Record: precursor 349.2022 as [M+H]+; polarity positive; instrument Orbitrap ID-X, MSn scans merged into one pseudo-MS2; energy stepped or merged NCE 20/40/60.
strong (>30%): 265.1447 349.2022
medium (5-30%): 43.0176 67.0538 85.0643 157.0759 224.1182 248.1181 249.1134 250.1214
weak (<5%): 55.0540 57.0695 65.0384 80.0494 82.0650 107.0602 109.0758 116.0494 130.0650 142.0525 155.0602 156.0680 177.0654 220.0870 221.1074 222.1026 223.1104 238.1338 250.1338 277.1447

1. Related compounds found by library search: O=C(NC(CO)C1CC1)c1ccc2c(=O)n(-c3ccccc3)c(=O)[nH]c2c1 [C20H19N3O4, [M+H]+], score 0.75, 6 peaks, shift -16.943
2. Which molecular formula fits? C21H24N4O
3. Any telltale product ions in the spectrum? 57.0695 = butyl cation
4. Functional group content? benzene ring, pyrazole, pyrimidine
5. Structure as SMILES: c1(-c2ccccc2)c(C)nn2c(NCC3CCCO3)c3c(nc12)CCC3
